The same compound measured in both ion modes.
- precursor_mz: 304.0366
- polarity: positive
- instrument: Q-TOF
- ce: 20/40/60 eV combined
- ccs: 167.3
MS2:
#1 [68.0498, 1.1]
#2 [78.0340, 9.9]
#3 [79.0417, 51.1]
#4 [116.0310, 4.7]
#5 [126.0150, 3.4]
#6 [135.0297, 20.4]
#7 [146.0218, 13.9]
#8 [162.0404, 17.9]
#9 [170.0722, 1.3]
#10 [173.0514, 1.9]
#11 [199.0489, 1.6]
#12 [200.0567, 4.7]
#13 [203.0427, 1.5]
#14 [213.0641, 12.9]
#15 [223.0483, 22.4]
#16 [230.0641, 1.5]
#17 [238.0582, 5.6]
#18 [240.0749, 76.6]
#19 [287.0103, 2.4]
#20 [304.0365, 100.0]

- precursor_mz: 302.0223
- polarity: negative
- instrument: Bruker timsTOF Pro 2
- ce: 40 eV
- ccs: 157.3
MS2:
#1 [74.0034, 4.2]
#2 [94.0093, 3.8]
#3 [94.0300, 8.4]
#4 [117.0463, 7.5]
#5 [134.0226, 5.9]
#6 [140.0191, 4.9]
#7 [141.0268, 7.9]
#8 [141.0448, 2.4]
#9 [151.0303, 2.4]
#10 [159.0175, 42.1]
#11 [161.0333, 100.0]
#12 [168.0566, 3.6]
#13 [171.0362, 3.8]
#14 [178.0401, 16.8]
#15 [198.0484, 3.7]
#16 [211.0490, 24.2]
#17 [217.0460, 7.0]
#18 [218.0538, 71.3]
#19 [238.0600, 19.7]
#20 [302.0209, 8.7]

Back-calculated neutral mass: 303.0293 from 304.0366 as [M+H]+, 303.0296 from 302.0223 as [M-H]-.
Formula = C11H8F3N3O2S
Fragments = from the [M-H]- precursor, 161.0333 C6H4F3N2-; 159.0175 C6H2F3N2-; 141.0268 C6H3F2N2-; 74.0034 C5N-
Smiles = O=S(=O)(Nc1cc(C(F)(F)F)ccn1)c1cccnc1
